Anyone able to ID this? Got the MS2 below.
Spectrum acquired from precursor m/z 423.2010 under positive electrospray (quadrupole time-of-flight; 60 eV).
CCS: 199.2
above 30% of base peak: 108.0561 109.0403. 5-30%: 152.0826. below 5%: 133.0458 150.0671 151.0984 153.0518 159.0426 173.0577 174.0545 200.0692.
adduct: [M+H]+
formula: C21H25F3N4O2
name: 4-[3-methyl-1-(pentan-3-yl)-1H-pyrazole-5-carbonyl]-3-[4-(trifluoromethyl)phenyl]piperazin-2-one
smiles: CCC(CC)n1nc(C)cc1C(=O)N1CCNC(=O)C1c1ccc(C(F)(F)F)cc1
